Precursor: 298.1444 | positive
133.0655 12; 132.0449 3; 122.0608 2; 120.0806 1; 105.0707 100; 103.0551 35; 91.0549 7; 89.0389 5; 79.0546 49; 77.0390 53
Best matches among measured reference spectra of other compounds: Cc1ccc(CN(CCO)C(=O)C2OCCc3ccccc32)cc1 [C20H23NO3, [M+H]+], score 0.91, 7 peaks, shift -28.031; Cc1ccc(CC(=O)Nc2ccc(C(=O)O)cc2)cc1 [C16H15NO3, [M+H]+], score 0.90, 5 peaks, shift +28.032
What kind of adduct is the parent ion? [M+H]+
Neutral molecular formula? C18H19NO3
Any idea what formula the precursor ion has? C18H20NO3+
Which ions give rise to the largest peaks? 105.0707 C8H9+; 79.0546 C6H7+; 77.0390 C6H5+
Note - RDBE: 10
Contained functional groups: ester; amide; methoxy; benzene ring
Best-matching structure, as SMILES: c1(CC(=O)OC)ccc(NC(=O)c2cc(C)cc(C)c2)cc1
Instrument: Bruker timsTOF Pro 2
Which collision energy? 60 eV
CCS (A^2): 180.4
